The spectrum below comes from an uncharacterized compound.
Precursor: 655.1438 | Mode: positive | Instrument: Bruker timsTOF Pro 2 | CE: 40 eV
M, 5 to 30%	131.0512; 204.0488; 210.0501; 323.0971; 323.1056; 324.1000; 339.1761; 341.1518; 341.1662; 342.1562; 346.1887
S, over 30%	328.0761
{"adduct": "[2M+H]+", "neutral_mass": "327.0689", "formula": "C13H14FN3O4S", "rdbe": "8", "groups": "alcohol; sulfonamide; benzene ring; pyrrolidine; pyrazole; aryl fluoride", "smiles": "O=S(=O)(c1cnn(-c2ccccc2F)c1)N1CC(O)C(O)C1"}
